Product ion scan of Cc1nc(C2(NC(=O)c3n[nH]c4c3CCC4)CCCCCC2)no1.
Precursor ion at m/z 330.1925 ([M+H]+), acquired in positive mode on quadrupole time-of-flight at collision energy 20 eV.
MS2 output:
m/e,Abundance
112.1131,0.022
135.0560,0.479
137.1081,0.212
152.0825,1.000
179.1187,0.125
246.1605,0.207
330.1927,0.126
CCS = 180.9
